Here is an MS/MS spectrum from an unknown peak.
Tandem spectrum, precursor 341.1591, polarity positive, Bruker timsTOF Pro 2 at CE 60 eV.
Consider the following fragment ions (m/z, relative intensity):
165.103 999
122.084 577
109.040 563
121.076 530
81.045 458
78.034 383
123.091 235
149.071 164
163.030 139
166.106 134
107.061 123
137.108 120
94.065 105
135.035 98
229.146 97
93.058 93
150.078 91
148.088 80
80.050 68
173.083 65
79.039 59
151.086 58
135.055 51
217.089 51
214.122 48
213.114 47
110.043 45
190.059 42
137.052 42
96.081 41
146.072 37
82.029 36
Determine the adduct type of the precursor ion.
[M+H]+
Monoisotopic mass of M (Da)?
340.1511
Molecular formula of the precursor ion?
C16H20F3N4O+
Assigned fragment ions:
165.103 C9H13N2O+; 149.071 C8H9N2O+; 123.091 C7H11N2+; 122.084 C7H10N2+; 121.076 C7H9N2+; 109.040 C5H5N2O+; 81.045 C4H5N2+; 78.034 C5H4N+
Ion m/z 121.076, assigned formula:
C7H9N2+
Loss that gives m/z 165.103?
C7H7F3N2
What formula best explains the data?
C16H19F3N4O
RDBE:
8
Contained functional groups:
amide, pyridine, pyrazole, trifluoromethyl
Q: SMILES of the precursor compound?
Cn1nc(C(C)(C)C)cc1C(=O)N(CC(F)(F)F)c1ccccn1
